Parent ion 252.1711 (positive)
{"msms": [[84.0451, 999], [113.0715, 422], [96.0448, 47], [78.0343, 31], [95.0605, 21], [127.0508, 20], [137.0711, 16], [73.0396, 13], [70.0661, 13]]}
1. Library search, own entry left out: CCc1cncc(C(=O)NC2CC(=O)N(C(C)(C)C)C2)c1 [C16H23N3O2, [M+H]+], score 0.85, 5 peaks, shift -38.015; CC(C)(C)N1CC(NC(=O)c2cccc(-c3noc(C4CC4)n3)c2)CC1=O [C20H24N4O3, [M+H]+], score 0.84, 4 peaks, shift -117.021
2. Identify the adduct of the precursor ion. [M+H]+
3. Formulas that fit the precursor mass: C13H21N3O2 (+1.8 ppm), C10H22FN3O3 (-2.8 ppm), C11H26NO3P (-4.8 ppm), C8H22ClN7 (+5.2 ppm), C12H26ClNO2 (-5.5 ppm)
4. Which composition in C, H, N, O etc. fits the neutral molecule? C13H21N3O2
5. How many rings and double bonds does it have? 5
6. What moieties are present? lactam; urea
7. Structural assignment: C=C1CN(C(=O)NC2CC(=O)N(C(C)(C)C)C2)C1
8. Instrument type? Bruker timsTOF Pro 2
9. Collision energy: 40 eV
10. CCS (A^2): 159.2
